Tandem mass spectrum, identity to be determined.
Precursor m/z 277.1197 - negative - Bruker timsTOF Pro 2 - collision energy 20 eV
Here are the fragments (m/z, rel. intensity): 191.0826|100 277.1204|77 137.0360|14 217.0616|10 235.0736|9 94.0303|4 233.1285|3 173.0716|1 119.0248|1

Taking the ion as [M-H]-, the neutral mass is 277.1197 + 1.0073 = 278.1270 Da.
The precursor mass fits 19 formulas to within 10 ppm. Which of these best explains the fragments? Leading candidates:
C14H18N2O4 +1.1 ppm, 100%
C9H19ClN6O2 +4.2 ppm, 89%
C8H19N6O3P +4.9 ppm, 100%
C9H18F4N2O3 +5.8 ppm, 87%
Tied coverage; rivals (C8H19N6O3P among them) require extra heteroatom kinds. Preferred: C14H18N2O4, +1.1 ppm, RDBE 7.
Main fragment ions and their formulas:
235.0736 C11H11N2O4-, loss of propene (C3H6)
217.0616 C11H9N2O3-, loss of C3H8O
191.0826 C10H11N2O2-, loss of C4H6O2
137.0360 C6H5N2O2-, loss of C8H12O2
94.0303 C5H4NO-, loss of C9H13NO3
These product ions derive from CC(C)Oc1cccnc1C(=O)N1CCC(C(=O)O)C1, molecular formula C14H18N2O4.
Note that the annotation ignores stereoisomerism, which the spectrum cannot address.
